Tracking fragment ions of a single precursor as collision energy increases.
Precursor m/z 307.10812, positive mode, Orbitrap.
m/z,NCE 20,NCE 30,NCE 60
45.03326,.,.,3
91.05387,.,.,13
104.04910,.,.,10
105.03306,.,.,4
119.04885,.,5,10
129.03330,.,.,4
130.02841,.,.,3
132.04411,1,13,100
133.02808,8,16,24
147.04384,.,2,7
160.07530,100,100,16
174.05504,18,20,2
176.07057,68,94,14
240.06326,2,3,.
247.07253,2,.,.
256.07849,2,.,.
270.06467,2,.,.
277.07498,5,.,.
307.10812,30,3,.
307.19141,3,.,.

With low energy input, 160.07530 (C10H10NO+) is the prominent product ion; with high energy input, 132.04411 (C8H6NO+) is.
Adduct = [M+H-H2O]+
Fragments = 176.07057 C10H10NO2+; 174.05504 C10H8NO2+; 160.07530 C10H10NO+; 133.02808 C8H5O2+; 132.04411 C8H6NO+; 119.04885 C8H7O+; 104.04910 C7H6N+; 91.05387 C7H7+
Formula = C18H16N2O4
Smiles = O=C1c2ccccc2C(O)N1CCN1C(=O)c2ccccc2C1O
